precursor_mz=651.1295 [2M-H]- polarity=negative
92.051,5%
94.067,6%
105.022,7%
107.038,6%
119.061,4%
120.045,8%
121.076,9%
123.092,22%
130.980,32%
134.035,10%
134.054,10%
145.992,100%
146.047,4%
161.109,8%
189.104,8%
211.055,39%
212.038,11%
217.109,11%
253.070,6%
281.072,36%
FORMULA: C12H14N4O5S
FRAGMENTS: 145.992 C4H4NO3S-; 134.035 C6H4N3O-; 130.980 C4H3O3S-; 121.076 C7H9N2-; 119.061 C7H7N2-; 105.022 C4HN4-
SMILES: C1CC(n2cc(C(=O)O)nn2)CN(S(=O)(=O)c2ccco2)C1
INSTRUMENT: Bruker timsTOF Pro 2
COLLISION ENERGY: 60 eV
CCS: 235.0
